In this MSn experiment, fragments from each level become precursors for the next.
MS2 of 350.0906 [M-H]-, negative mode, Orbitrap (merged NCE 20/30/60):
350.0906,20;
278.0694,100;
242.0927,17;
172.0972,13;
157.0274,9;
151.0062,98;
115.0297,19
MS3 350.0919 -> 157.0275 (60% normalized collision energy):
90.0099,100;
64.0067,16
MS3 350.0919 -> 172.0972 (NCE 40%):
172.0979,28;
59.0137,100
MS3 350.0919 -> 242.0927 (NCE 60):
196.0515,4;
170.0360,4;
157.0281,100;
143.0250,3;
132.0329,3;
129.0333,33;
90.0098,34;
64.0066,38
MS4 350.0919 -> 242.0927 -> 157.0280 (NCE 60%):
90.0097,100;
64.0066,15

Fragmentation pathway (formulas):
C16H17ClN3O4- -(C8H3ClN2O)-> C8H14NO3-
C16H17ClN3O4- -(C3H5ClO2)-> C13H12N3O2- -(C5H9O)-> C8H3N3O-
Formula: C16H18ClN3O4
Smiles: O=C(O)CCN(CC1CCCO1)C(=O)c1cnn2cccc(Cl)c12
